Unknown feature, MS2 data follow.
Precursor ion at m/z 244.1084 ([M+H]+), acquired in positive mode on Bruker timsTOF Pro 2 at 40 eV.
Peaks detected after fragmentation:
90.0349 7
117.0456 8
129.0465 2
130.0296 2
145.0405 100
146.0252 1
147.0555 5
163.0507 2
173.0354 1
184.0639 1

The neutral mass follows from [M+H]+ as 244.1084 - 1.0073 = 243.1011 Da.
Even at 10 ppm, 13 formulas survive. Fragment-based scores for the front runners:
C5H15ClFN7O +0.2 ppm, 86%
C13H13N3O2 +1.4 ppm, 100%
C10H14FN3O3 -3.3 ppm, 8%
C8H14ClN7 +4.9 ppm, 88%
Given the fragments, C13H13N3O2 is the most plausible formula (+1.4 ppm; RDBE 9).
Given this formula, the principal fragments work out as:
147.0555 C8H7N2O+, loss of C5H7NO
145.0405 C8H5N2O+, loss of C5H9NO
117.0456 C7H5N2+, loss of C6H9NO2
Cleavage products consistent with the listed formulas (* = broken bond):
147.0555 *c1nc2ccccc2c(=O)[nH]1
145.0405 *c1nc2ccccc2c(=O)[nH]1
Answer: C13H13N3O2, c12ccccc1c(=O)[nH]c(C(=O)NCC1CC1)n2
